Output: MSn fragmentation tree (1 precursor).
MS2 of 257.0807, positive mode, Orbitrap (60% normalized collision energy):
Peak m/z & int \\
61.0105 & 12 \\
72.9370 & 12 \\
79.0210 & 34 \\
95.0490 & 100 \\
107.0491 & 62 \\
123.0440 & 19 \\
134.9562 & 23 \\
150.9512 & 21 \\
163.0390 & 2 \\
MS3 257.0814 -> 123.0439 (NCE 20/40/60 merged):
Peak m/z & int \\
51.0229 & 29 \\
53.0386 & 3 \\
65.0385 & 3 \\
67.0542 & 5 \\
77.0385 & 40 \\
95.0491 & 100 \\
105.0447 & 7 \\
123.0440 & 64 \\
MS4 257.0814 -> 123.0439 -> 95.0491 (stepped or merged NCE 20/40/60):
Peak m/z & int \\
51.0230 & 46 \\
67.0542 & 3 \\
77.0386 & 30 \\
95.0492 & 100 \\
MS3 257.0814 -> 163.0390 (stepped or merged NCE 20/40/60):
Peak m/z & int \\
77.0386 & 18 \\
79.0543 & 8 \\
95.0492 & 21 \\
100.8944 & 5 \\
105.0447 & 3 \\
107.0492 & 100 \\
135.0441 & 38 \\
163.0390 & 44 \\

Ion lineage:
C15H13O4+ -(C8H6O2)-> C7H7O2+ -(CO)-> C6H7O+
C15H13O4+ -(C6H6O)-> C9H7O3+
- What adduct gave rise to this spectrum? [M+H]+
- Neutral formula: C15H12O4
- NP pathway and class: Shikimates and Phenylpropanoids / Isoflavonoids
- Please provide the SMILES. O=C1c2ccc(O)cc2OCC1c1ccc(O)cc1
- Best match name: dihydrodaidzein
- Usual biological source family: Fabaceae
